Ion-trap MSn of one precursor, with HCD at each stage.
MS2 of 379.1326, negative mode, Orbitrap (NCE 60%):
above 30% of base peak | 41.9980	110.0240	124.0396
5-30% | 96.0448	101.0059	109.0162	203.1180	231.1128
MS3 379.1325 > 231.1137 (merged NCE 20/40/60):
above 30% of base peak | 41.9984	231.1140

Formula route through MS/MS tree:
C18H23N2O5S- -(C5H8O3S)-> C13H15N2O2-
ADDUCT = [M+HCOO]-
FORMULA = C17H22N2O3S
SMILES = CCCCc1ccc(NC(=O)CN2C(=O)CSC(C)C2=O)cc1
